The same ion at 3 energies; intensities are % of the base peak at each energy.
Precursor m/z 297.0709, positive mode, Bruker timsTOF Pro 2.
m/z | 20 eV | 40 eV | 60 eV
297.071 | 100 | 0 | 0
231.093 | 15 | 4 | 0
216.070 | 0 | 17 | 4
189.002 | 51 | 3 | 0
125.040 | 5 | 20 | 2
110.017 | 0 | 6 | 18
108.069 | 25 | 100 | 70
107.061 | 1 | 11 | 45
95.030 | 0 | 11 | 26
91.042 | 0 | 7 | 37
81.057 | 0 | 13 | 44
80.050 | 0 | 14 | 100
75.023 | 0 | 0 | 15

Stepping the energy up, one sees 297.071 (C13H14FN2O3S+) lose its lead to 80.050 (C5H6N+).
Question: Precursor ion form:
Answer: [M+H]+
Question: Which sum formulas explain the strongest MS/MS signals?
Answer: 189.002 C7H6FO3S+, 125.040 C7H6FO+, 110.017 C6H3FO+, 108.069 C6H8N2+, 107.061 C6H7N2+, 95.030 C6H4F+, 80.050 C5H6N+, 75.023 C6H3+
Question: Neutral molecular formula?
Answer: C13H13FN2O3S
Question: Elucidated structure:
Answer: COc1cc(S(=O)(=O)Nc2ncccc2C)ccc1F
